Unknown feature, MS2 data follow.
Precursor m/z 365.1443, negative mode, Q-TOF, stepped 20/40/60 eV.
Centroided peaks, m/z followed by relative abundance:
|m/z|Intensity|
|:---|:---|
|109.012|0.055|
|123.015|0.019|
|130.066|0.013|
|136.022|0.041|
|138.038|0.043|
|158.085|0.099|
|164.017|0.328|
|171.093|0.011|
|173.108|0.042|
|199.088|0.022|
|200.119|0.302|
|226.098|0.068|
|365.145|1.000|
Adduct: [M-H]-
Formula: C20H22N4OS
Groups: urea, benzene ring, thiophene, pyrazole
Smiles: c1cc2c(s1)CCN(C(=O)Nc1cnn(-c3cc(C)ccc3C)c1C)C2
